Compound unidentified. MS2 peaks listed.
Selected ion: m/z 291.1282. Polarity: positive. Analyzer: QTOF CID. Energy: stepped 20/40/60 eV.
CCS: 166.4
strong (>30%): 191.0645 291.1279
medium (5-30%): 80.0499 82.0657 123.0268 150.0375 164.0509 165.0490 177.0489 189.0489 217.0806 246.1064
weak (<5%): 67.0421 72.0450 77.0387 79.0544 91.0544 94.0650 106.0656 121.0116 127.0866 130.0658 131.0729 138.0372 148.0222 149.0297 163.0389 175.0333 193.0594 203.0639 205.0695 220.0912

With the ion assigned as [M+H]+, the free molecule has mass 291.1282 - 1.0073 = 290.1209.
How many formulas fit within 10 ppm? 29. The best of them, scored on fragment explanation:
C14H18N4OS +2.7 ppm, 91%
C13H20ClFN2O2 +4.1 ppm, 83%
C12H20FN2O3P +4.7 ppm, 76%
C11H16F2N4O3 +6.5 ppm, 90%
Scoring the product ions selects C14H18N4OS (mass error +2.7 ppm, RDBE 8).
Fragment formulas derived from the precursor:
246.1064 C13H16N3S+, loss of formamide (or NH3 + CO) (CH3NO)
191.0645 C10H11N2S+, loss of C4H8N2O
165.0490 C8H9N2S+, loss of C6H10N2O
150.0375 C8H8NS+, loss of C6H11N3O
82.0657 C5H8N+, loss of C9H11N3OS
Answer: 2-[4-(7-methyl-1,3-benzothiazol-2-yl)piperazin-1-yl]acetamide; C14H18N4OS; Cc1cccc2nc(N3CCN(CC(N)=O)CC3)sc12
